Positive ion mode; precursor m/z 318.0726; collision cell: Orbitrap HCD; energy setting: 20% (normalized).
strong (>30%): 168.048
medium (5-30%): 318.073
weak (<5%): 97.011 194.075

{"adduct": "[M+H]+", "formula": "C15H15N3OS2", "fragments": "168.048 C8H10NOS+", "groups": "amide; thiophene; pyrazole", "smiles": "O=C(Cc1cccs1)NCCn1ccc(-c2ccsc2)n1"}
